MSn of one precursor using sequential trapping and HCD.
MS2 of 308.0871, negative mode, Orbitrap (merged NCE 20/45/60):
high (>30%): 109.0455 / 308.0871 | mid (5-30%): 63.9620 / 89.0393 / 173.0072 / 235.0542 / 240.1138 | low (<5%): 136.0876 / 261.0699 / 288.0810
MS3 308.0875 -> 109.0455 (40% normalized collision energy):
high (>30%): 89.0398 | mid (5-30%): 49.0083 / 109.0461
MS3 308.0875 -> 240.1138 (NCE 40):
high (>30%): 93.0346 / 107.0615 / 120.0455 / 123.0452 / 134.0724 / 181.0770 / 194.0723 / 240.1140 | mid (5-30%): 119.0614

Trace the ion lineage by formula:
C14H15FN3O2S- -(C7H9N3O2S)-> C7H6F-
Adduct: [M-H]-
Formula: C14H16FN3O2S
Smiles: Cc1ccc(S(=O)(=O)Nc2c3c(nn2C)CCC3)c(F)c1
